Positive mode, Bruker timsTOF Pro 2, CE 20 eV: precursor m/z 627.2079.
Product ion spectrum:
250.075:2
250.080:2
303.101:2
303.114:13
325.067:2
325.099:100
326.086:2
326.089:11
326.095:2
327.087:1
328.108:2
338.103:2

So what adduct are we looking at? [2M+Na]+
State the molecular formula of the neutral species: C16H18N2O2S
